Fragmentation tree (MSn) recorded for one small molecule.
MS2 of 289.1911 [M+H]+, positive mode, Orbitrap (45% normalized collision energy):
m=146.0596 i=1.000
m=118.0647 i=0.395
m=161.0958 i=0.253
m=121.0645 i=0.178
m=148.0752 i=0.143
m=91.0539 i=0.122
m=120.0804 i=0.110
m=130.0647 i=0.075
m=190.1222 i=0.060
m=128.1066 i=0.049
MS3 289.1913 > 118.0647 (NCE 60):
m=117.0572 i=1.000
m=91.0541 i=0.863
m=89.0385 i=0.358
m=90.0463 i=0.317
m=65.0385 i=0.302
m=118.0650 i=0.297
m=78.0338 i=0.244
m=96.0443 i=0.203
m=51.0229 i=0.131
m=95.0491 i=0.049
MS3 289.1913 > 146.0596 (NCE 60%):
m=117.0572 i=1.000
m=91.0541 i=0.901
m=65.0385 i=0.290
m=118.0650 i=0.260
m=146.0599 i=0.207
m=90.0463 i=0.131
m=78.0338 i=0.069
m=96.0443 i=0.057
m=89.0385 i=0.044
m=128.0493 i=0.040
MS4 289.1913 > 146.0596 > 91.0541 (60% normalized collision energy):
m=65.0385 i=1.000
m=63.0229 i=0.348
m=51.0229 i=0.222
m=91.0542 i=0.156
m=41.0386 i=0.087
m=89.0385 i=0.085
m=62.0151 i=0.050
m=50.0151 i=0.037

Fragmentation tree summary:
C17H25N2O2+ -(C9H17NO2)-> C8H8N+
C17H25N2O2+ -(C8H17NO)-> C9H8NO+ -(C2HNO)-> C7H7+
{"formula": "C17H24N2O2", "smiles": "CCCC1(CO)CCN(C(=O)c2cccnc2C2CC2)C1"}
